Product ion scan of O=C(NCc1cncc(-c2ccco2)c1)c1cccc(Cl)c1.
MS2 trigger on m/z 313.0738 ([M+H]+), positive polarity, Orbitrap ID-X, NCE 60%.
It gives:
strong (>30%): 138.995 158.060
medium (5-30%): 103.054 129.010 130.065 139.006 146.060 159.068 173.071
weak (<5%): 131.049 174.079 176.071 233.084 260.094 295.064
